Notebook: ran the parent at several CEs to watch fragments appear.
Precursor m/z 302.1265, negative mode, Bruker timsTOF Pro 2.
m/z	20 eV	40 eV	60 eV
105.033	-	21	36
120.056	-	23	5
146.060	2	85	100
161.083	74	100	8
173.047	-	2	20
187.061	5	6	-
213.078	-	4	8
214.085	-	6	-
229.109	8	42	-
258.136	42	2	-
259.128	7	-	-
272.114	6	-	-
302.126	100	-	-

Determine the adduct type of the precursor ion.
[M-H]-
Which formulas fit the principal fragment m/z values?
258.136 C13H16N5O-, 229.109 C12H13N4O-, 173.047 C8H5N4O-, 161.083 C8H9N4-
Assigned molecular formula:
C14H17N5O3
Report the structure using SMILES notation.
Cc1nn(C)c2ncc(NC(=O)NC3(C)CCOC3=O)cc12
